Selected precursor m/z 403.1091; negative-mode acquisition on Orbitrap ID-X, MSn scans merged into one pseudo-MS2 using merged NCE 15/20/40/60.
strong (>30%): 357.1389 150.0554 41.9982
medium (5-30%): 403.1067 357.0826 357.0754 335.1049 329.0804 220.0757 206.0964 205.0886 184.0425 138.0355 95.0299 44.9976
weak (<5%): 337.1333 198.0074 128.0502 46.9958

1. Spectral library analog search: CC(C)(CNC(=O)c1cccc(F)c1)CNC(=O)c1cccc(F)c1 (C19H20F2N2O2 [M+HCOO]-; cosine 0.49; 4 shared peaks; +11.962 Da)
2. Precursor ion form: [M+Cl]-
3. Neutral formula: C17H24N2O5S
4. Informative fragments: 41.9982 = cyanate
5. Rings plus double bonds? 7
6. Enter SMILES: COC(=O)C(CCSC)NC(=O)CCNC(=O)c1cccc(OC)c1
